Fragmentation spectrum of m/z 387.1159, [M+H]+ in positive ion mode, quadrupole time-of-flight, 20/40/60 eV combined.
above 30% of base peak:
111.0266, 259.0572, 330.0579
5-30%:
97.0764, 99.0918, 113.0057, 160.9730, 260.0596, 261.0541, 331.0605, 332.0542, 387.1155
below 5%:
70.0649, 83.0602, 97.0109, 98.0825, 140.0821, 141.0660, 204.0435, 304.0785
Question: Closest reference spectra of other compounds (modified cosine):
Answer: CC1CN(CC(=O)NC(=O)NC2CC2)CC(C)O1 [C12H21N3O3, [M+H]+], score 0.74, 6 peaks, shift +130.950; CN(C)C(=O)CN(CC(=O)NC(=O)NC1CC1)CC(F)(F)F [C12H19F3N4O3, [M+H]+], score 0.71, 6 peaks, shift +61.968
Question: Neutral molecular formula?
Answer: C15H22N4O4S2
Question: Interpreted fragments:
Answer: 330.0579 C12H16N3O4S2+, 304.0785 C11H18N3O3S2+, 259.0572 C10H15N2O2S2+, 204.0435 C6H10N3O3S+, 160.9730 C5H5O2S2+, 140.0821 C6H10N3O+, 99.0918 C5H11N2+, 97.0764 C5H9N2+
Question: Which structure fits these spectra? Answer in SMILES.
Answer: Cc1ccc(S(=O)(=O)N2CCN(CC(=O)NC(=O)NC3CC3)CC2)s1
